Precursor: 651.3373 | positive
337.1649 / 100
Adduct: [2M+Na]+
Formula: C17H22N4O2
Rdbe: 9
Instrument: Bruker timsTOF Pro 2
Collision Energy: stepped 20/40/60 eV
Ccs: 259.9
